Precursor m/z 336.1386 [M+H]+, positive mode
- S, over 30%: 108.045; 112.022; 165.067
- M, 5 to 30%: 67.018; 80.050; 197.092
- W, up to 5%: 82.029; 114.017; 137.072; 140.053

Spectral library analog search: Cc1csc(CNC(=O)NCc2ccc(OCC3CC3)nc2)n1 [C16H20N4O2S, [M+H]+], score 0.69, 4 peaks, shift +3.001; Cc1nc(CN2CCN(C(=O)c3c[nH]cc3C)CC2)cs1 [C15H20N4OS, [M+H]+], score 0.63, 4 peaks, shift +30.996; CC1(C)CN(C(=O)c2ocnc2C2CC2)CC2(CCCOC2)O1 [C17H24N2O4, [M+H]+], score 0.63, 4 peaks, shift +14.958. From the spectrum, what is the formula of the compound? C16H21N3O3S. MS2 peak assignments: 165.067 C8H9N2O2+; 112.022 C5H6NS+; 108.045 C6H6NO+. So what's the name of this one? methyl 4-(2-cyclobutyl-1,3-thiazol-5-yl)-1,3,6-trimethyl-2-oxo-1,2,3,4-tetrahydropyrimidine-5-carboxylate. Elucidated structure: COC(=O)C1=C(C)N(C)C(=O)N(C)C1c1cnc(C2CCC2)s1. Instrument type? Bruker timsTOF Pro 2. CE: 60 eV. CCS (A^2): 179.9.
